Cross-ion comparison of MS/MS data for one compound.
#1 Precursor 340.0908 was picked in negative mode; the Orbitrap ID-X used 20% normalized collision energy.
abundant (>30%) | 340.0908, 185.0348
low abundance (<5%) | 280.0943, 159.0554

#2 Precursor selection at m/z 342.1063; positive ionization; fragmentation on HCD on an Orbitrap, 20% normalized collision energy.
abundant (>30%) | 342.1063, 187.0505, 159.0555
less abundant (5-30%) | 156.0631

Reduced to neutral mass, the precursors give 341.0981 from 340.0908 as [M-H]-, 341.0990 from 342.1063 as [M+H]+.
1. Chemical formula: C15H14F3N3O3
2. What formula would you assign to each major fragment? from the [M+H]+ precursor, 187.0505 C10H7N2O2+; 159.0555 C9H7N2O+; 156.0631 C5H9F3NO+
3. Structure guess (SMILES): O=C(Cc1n[nH]c(=O)c2ccccc12)N1CCOC(C(F)(F)F)C1
